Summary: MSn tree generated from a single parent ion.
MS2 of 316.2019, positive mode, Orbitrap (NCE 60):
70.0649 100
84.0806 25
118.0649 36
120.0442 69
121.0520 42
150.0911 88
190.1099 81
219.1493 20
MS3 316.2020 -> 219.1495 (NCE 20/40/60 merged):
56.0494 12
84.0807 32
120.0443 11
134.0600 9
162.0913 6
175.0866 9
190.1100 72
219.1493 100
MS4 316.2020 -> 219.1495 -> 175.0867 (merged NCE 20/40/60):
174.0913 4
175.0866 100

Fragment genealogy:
C18H26N3O2+ -(C5H7NO)-> C13H19N2O+ -(C3H8)-> C10H11N2O+
Q: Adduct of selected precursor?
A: [M+H]+
Q: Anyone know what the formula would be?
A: C18H25N3O2
Q: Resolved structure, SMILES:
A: COc1ccccc1N1CCN(C2CCN(C3CC3)C2=O)CC1
